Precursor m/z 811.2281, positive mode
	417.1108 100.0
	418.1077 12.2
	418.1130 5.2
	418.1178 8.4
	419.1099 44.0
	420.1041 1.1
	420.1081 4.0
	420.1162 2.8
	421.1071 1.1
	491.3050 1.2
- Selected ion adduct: [2M+Na]+
- Which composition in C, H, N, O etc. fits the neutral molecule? C21H19ClN4O2
- MS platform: Bruker timsTOF Pro 2
- Which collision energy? 20 eV
- Collision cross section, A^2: 294.8
